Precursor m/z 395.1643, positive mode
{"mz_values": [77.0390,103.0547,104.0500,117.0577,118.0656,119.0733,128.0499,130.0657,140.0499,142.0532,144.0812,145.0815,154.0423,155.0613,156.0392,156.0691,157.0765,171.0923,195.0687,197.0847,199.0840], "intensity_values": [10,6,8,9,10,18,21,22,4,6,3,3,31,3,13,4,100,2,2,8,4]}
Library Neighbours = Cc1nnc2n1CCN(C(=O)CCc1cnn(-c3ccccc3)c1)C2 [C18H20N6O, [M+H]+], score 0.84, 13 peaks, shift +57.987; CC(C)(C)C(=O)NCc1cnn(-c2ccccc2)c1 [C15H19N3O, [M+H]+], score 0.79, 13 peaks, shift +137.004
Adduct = [M+H]+
Formula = C22H23ClN4O
Diagnostic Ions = 77.0390 = phenyl
Smiles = O=C(CCc1cnn(-c2ccccc2)c1)N1CCN(c2cccc(Cl)c2)CC1
Instrument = Bruker timsTOF Pro 2
Collision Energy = 60 eV
Ccs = 187.4
